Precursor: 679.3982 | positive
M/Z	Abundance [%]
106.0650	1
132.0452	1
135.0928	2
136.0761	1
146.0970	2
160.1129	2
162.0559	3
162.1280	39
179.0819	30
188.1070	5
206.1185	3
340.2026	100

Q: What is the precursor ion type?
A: [2M+H]+
Q: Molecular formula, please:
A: C20H25N3O2
Q: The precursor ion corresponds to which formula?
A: C40H51N6O4+
Q: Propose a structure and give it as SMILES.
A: c1(C)[nH]c(C(=O)N2CC(C(C)C)c3ccccc32)c(CC)c1C(N)=O
Q: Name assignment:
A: 4-ethyl-2-methyl-5-[3-(propan-2-yl)-2,3-dihydro-1H-indole-1-carbonyl]-1H-pyrrole-3-carboxamide
Q: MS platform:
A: Bruker timsTOF Pro 2
Q: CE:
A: 20/40/60 eV combined
Q: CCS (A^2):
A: 256.2
